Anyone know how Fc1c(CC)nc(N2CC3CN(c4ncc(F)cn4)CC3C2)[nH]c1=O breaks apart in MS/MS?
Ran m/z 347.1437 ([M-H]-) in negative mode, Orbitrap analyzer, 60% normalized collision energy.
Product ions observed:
347.143; 1.00 = C16H17F2N6O- | 152.062; 0.96 | 67.030; 0.52 | 194.072; 0.44 | 182.072; 0.40 | 220.088; 0.32 | 41.998; 0.22 = CNO-
